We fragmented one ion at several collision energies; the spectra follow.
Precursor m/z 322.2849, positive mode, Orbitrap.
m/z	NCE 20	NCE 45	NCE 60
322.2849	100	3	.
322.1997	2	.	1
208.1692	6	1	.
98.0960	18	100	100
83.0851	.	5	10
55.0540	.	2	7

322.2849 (C19H36N3O+) rules the low-energy spectrum, and 98.0960 (C6H12N+) rules the high-energy one.
What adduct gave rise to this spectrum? [M+H]+. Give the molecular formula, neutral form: C19H35N3O. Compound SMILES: CC1CN(C)CCN1CC1CCN(C(=O)CC2CCCC2)CC1.
